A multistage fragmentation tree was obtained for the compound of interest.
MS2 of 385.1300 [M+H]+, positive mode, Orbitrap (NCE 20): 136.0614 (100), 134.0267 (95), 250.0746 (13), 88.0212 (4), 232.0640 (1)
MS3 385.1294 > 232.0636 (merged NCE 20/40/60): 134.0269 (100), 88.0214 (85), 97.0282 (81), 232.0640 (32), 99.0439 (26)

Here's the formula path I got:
C14H21N6O5S+ -(C5H7N5O)-> C9H14NO4S+
Formula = C14H20N6O5S
Class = 5-deoxyribonucleosides / 5-deoxy-5-thionucleosides
Name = S-adenosylhomocysteine
Smiles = Nc1ncnc2c1ncn2C1OC(CSCCC(N)C(=O)O)C(O)C1O
